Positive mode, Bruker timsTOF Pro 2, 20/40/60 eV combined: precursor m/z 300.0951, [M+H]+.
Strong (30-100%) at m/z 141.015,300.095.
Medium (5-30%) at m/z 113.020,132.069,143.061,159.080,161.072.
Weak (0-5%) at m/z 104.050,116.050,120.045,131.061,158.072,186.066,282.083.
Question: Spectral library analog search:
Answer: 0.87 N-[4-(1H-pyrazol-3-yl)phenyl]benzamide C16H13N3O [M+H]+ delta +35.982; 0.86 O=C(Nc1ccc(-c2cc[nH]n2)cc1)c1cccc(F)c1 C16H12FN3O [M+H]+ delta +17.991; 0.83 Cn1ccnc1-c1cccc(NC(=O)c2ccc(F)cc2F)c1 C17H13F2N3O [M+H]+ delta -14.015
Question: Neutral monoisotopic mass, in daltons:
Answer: 299.0870
Question: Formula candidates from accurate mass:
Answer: C12H23Cl2NOS (+0.3 ppm), C9H18ClN3O6 (-2.0 ppm), C16H11F2N3O (+2.7 ppm), C15H16ClF2NO (-3.4 ppm), C8H15F2N5O3S (+4.9 ppm); 39 CHNOPSFCl formulas within 10 ppm
Question: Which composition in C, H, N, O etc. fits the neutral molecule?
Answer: C16H11F2N3O
Question: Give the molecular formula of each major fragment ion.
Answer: 143.061 C9H7N2+, 141.015 C7H3F2O+, 113.020 C6H3F2+
Question: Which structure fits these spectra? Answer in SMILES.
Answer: O=C(Nc1cccc(-c2ncc[nH]2)c1)c1cccc(F)c1F
